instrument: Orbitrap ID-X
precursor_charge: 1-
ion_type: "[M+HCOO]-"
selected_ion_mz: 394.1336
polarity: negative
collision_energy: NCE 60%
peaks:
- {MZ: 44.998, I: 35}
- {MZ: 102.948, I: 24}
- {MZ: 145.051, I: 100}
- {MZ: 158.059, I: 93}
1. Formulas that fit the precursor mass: C19H19N5S (-2.1 ppm), C11H18ClF2N9 (+3.5 ppm), C12H24N5O3PS (+4.7 ppm); 30 CHNOPSFCl formulas within 5 ppm
2. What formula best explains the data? C19H19N5S
3. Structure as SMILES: c12ccncc1ncnc2NCC(c1csc2ccccc12)N(C)C
